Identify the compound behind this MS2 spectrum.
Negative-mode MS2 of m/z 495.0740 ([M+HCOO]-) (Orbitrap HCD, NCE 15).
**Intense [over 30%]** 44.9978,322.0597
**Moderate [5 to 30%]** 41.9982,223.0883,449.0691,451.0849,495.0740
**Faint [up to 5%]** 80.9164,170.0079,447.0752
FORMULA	C20H14F4N4O2S
SMILES	c1(C(N)=O)ccc(N2C(=S)N(c3ccc(C#N)c(C(F)(F)F)c3)C(=O)C2(C)C)cc1F
NAME	N-desmethyl enzalutamide
